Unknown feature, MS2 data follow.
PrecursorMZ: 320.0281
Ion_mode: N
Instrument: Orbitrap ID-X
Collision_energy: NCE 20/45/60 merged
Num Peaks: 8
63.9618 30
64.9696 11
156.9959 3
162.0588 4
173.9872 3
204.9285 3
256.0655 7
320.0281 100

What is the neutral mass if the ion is [M-H]-? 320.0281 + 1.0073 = 321.0354 Da.
Of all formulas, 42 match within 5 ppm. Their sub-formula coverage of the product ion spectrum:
C12H17ClNO3PS -0.5 ppm, 100%
C13H17Cl2NO2S -1.0 ppm, 100%
C7H14F2N3O5PS -1.9 ppm, 100%
Tied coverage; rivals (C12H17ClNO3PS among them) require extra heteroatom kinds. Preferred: C13H17Cl2NO2S, -1.0 ppm, RDBE 5.
With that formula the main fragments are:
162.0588 C6H12NO2S-, loss of C7H4Cl2
64.9696 HO2S-, loss of C13H15Cl2N
63.9618 O2S-, loss of C13H16Cl2N
Give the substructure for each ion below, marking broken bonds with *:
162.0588 *S(=O)(=O)NC1CCCCC1
Match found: C13H17Cl2NO2S / Cc1cc(Cl)c(Cl)cc1S(=O)(=O)NC1CCCCC1
